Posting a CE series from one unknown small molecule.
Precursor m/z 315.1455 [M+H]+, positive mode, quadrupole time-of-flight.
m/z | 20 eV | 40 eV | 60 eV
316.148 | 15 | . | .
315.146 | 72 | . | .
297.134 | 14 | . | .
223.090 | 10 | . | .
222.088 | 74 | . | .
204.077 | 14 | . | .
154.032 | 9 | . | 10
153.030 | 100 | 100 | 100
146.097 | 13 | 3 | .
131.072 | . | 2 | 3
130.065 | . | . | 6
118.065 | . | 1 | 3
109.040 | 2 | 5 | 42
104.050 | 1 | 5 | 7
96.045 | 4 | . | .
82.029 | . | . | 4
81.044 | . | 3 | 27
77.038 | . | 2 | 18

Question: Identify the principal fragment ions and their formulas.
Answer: 297.134 C16H17N4O2+, 222.088 C10H12N3O3+, 204.077 C10H10N3O2+, 153.030 C6H5N2O3+, 146.097 C10H12N+, 109.040 C5H5N2O+, 81.044 C4H5N2+, 77.038 C6H5+
Question: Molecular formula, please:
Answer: C16H18N4O3
Question: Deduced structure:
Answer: c1(NC2CC(NC(=O)c3cc(C(=O)O)nn3C)C2)ccccc1
